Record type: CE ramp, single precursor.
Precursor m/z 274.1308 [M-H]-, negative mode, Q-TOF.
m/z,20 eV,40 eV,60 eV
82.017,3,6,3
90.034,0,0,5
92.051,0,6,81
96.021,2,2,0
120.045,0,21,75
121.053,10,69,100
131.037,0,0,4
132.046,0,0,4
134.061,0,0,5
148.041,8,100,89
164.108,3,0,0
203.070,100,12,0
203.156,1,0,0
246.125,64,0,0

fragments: 148.041 C8H6NO2-, 120.045 C7H6NO-, 92.051 C6H6N-
formula: C13H17N5O2
smiles: CCCOc1ccc(NC(=O)Cn2cnnn2)c(C)c1
name: N-(2-methyl-4-propoxyphenyl)-2-(1H-1,2,3,4-tetrazol-1-yl)acetamide
